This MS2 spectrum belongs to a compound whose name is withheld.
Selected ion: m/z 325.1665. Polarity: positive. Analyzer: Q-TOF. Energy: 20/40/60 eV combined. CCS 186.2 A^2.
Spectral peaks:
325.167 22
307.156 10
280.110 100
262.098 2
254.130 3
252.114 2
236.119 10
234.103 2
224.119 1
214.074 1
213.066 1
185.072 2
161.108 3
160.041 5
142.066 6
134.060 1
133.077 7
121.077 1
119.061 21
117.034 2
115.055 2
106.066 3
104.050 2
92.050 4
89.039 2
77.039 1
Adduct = [M+H]+
Formula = C18H20N4O2
Smiles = CCNC(=O)c1ccc(C)c(NC(=O)c2ccnc(C3CC3)n2)c1
